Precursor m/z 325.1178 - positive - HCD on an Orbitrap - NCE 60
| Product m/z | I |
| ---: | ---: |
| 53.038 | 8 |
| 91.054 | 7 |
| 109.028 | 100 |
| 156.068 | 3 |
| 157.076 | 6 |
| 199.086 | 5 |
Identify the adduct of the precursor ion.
[M+H]+
Neutral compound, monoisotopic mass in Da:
324.1110
Candidate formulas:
C18H16N2O4 (-1.5 ppm), C8H20ClF3N6S (-1.7 ppm), C11H21F4O4P (-2.6 ppm), C11H16N8O2S (-3.6 ppm), C13H19F3N2O2S (-4.4 ppm); 30 CHNOPSFCl formulas within 5 ppm
Best-fit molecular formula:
C18H16N2O4
Major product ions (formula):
157.076 C10H9N2+, 109.028 C6H5O2+, 53.038 C4H5+
What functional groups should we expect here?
amide; benzene ring; furan
Give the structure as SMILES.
Cc1ccc(C(=O)Nc2ccccc2NC(=O)c2ccc(C)o2)o1
What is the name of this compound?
5-methyl-N-{2-[(5-methyl-2-furoyl)amino]phenyl}-2-furamide
